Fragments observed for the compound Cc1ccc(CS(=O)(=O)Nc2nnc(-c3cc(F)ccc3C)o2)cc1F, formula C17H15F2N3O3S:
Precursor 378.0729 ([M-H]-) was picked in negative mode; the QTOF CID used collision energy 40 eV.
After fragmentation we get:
mz,intensity
101.038,3
103.968,57
121.046,4
123.061,6
149.051,2
163.067,4
191.049,34
227.029,100
Ion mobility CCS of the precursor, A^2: 194.4
